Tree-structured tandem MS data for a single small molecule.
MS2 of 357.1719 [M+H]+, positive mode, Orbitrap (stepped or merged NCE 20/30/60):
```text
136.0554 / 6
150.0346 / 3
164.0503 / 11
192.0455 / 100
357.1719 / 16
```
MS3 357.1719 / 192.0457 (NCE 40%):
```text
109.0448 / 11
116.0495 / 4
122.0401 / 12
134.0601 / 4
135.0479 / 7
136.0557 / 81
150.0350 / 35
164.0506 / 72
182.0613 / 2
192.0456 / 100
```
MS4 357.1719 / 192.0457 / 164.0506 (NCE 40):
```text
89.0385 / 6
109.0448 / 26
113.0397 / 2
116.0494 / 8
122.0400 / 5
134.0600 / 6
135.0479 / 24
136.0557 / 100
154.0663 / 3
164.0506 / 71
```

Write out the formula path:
C19H22FN4O2+, minus C9H15N3 gives C10H7FNO2+, minus CO gives C9H7FNO+
FORMULA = C19H21FN4O2
SMILES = c1(C(=O)N2CCCC(c3ccnn3C)C2)cc2c(cc1F)NC(=O)CC2
